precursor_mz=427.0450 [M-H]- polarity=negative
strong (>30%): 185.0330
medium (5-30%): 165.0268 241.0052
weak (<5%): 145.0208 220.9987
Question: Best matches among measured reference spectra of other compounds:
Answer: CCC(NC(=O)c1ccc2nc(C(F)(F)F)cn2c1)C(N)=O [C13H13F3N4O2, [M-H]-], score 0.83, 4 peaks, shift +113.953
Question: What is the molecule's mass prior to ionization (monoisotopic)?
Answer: 428.0530
Question: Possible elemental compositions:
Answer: C17H21Cl2F2O4P (0.0 ppm), C13H5F5N10O2 (+1.3 ppm), C18H10F6N4S (-1.8 ppm), C10H19Cl2FN4O9 (+2.3 ppm), C13H22ClN4O4PS2 (+3.3 ppm); 167 CHNOPSFCl formulas within 5 ppm
Question: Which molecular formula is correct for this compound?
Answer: C18H10F6N4S
Question: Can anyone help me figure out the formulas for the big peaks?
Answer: 241.0052 C10H4F3N2S-, 185.0330 C8H4F3N2-, 165.0268 C8H3F2N2-
Question: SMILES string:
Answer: FC(F)(F)c1ccc(Nc2nc(-c3c(C(F)(F)F)nc4ccccn34)cs2)cc1
Question: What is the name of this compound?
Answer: Antitumor Compound 1
Question: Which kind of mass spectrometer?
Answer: Orbitrap ID-X
Question: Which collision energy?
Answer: NCE 60
